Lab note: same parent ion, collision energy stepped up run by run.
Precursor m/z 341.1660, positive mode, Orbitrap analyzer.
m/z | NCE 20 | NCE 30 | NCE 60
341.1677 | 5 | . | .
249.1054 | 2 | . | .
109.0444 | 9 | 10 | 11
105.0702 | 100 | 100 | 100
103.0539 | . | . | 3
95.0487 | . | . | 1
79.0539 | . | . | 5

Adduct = [M+H]+
Fragments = 109.0444 C7H6F+, 105.0702 C8H9+
Formula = C20H21FN2O2
Smiles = C1(=O)CC(C(=O)CNc2ccc(F)cc2)CN1Cc1ccc(C)cc1
